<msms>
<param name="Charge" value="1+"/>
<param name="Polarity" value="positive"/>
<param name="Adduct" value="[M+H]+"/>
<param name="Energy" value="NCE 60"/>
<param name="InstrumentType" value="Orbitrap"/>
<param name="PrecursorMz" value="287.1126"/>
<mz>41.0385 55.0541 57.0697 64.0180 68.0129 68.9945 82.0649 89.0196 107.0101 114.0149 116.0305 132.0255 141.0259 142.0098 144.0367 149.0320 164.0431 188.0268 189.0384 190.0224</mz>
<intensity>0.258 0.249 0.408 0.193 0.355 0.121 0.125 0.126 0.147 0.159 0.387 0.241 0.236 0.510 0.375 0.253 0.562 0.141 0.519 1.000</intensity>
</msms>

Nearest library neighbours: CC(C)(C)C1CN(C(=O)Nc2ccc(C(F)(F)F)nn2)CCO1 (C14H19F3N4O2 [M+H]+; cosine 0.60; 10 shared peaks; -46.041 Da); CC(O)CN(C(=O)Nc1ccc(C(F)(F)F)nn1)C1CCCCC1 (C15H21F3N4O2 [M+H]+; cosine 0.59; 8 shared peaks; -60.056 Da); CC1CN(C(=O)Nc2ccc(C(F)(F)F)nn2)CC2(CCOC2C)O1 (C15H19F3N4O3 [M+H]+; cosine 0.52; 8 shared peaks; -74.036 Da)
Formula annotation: C12H13F3N4O
Assigned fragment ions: 68.9945 CF3+, 64.0180 C4H2N+, 57.0697 C4H9+, 55.0541 C4H7+, 41.0385 C3H5+
SMILES: CCC(C)C1=NN(c2ccc(C(F)(F)F)nn2)C(=O)C1
